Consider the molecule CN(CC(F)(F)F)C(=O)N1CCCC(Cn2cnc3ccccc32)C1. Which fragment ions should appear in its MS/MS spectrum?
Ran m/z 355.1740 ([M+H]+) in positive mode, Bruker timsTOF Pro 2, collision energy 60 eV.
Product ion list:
90.035:86 96.081:2 120.026:2 131.061:4 140.032:100
